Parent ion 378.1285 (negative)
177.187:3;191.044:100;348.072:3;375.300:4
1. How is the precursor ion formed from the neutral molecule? [M+HCOO]-
2. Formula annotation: C14H18F3N3O3
3. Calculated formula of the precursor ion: C15H19F3N3O5-
4. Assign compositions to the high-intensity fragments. 191.044 C7H6F3N2O-
5. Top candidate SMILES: CC1(NC(=O)Nc2ccnc(OCC(F)(F)F)c2)CCOCC1
6. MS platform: Bruker timsTOF Pro 2
7. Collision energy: 20 eV
8. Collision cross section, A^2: 279.0
